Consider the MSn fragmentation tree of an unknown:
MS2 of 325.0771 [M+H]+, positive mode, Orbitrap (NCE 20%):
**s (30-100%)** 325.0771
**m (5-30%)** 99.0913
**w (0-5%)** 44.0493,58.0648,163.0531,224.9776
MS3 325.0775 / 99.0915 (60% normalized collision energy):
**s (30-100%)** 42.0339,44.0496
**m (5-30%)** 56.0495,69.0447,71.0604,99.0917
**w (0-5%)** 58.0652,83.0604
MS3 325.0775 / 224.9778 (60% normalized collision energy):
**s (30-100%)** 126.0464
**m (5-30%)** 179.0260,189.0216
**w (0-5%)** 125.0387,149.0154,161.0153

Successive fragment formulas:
C15H18ClN2O2S+, minus C10H7ClO2S gives C5H11N2+
C15H18ClN2O2S+, minus C5H12N2 gives C10H6ClO2S+
1. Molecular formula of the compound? C15H17ClN2O2S
2. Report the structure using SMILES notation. O=S(=O)(c1cccc2c(Cl)cccc12)N1CCCNCC1
3. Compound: ML-9 free base
